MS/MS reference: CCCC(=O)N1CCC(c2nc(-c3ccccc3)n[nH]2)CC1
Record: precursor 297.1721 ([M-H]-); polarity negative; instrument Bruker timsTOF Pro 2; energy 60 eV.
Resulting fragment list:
Ion m/z	Abund	Ion
157.062	0.06	C9H7N3-
157.068	0.04
170.073	1.00	C10H8N3-
183.080	0.30
196.088	0.15	C12H10N3-
197.082	0.05	C11H9N4-
225.115	0.21	C13H13N4-
227.130	0.45	C13H15N4-
CCS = 181.4
